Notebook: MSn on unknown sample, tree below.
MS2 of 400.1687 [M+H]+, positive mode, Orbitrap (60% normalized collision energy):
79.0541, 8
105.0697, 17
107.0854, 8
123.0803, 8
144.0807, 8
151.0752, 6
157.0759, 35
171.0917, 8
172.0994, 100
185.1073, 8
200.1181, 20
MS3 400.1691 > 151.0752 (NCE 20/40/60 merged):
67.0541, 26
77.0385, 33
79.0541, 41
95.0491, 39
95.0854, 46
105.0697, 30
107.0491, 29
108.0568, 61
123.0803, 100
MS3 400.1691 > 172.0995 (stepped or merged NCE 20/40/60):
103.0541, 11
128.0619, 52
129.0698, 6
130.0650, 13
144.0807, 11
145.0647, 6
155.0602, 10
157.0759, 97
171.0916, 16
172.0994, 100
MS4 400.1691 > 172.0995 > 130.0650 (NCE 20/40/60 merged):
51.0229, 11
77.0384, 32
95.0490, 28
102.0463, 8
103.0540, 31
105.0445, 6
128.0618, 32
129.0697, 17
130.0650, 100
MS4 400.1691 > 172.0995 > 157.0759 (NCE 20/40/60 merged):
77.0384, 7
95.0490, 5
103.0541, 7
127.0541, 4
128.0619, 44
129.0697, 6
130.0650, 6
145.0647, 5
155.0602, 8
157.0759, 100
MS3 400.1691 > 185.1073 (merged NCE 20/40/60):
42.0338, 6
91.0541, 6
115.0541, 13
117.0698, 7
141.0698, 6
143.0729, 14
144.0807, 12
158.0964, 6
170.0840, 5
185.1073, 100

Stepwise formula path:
C21H26N3O3S+ -(C10H14NO3S)-> C11H12N2+ -(C2H4N)-> C9H8N+
C21H26N3O3S+ -(C10H14NO3S)-> C11H12N2+ -(CH3)-> C10H9N2+
C21H26N3O3S+ -(C9H13NO3S)-> C12H13N2+
formula	C21H25N3O3S
name	2-methoxy-4,5-dimethyl-N-{2-[4-(1-methyl-1H-pyrazol-5-yl)phenyl]ethyl}benzene-1-sulfonamide
smiles	COc1cc(C)c(C)cc1S(=O)(=O)NCCc1ccc(-c2ccnn2C)cc1
